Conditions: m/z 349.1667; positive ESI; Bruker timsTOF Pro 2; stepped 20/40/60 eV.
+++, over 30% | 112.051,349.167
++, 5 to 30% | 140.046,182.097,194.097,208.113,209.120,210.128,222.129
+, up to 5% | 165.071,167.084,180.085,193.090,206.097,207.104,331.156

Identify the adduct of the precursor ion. [M+H]+. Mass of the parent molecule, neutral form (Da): 348.1586. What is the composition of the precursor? C20H21N4O2+. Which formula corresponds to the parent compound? C20H20N4O2. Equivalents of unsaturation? 13. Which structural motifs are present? amide; benzene ring. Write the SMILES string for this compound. Cn1cnn(CC(=O)N2CCCc3cc(-c4ccccc4)ccc32)c1=O.
